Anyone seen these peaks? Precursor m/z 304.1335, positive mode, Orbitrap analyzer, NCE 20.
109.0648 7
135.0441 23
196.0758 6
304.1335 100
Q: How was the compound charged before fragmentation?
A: [M+H]+
Q: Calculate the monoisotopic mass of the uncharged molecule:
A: 303.1259
Q: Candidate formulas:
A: C20H17NO2 (+1.0 ppm), C13H17N7S (-1.3 ppm), C7H16F3N7O3 (-1.5 ppm), C11H23ClFNO5 (+4.4 ppm); 17 CHNOPSFCl formulas within 5 ppm
Q: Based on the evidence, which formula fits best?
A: C20H17NO2
Q: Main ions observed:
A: 196.0758 C13H10NO+; 135.0441 C8H7O2+; 109.0648 C7H9O+
Q: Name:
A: N-[1,1'-biphenyl]-3-yl-3-methoxybenzamide
Q: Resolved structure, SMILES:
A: COc1cccc(C(=O)Nc2cccc(-c3ccccc3)c2)c1
